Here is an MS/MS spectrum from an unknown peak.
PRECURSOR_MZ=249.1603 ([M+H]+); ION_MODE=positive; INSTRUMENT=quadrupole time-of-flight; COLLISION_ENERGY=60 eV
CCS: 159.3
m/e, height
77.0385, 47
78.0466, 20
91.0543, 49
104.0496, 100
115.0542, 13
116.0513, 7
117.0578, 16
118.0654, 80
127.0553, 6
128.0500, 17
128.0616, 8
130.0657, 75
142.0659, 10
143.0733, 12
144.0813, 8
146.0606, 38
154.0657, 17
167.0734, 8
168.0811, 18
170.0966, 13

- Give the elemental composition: C14H20N2O2
- Output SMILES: C=CCCCNc1ccccc1C(=O)NCCO
